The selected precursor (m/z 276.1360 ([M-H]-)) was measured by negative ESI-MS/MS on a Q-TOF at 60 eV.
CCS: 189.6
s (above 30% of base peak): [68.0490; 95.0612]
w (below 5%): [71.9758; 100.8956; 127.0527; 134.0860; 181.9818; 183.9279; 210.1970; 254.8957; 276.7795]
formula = C14H19N3O3
fragments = 95.0612 C5H7N2-, 68.0490 C4H6N-
smiles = Cc1cnn(C)c1C(=O)N1CCC2(C(=O)O)CCCC12
name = rac-(3aR,6aS)-1-(1,4-dimethyl-1H-pyrazole-5-carbonyl)-octahydrocyclopenta[b]pyrrole-3a-carboxylic acid
